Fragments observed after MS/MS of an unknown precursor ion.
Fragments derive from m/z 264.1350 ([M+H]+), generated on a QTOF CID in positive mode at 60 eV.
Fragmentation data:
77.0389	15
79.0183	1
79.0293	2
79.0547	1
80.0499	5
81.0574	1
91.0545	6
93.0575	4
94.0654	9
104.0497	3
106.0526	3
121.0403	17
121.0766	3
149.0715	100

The [M+H]+ assignment implies a neutral mass of 264.1350 - 1.0073 = 263.1277 Da.
Got 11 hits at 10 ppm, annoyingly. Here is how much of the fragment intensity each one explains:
C13H17N3O3 +2.8 ppm, 100%
C11H22NO4P -3.5 ppm, 83%
C12H22ClNO3 -4.2 ppm, 70%
C11H14FN7 -6.6 ppm, 100%
C7H18N7O2P +6.7 ppm, 88%
On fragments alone C13H17N3O3 and C11H14FN7 are a draw. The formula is C13H17N3O3 (+2.8 ppm, RDBE 7).
Fragments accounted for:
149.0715 C8H9N2O+, loss of C5H9NO2
121.0766 C7H9N2+, loss of C6H9NO3
121.0403 C6H5N2O+, loss of C7H13NO2
104.0497 C7H6N+, loss of C6H12N2O3
93.0575 C6H7N+, loss of C7H11N2O3
80.0499 C5H6N+, loss of C8H12N2O3
Each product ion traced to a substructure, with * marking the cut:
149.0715 *C(=O)c1n[nH]c2c1CCCC2
121.0766 *c1n[nH]c2c1CCCC2
Confirmed: c12c(C(=O)N3CCC(C(=O)O)C3)n[nH]c1CCCC2 (C13H17N3O3).
No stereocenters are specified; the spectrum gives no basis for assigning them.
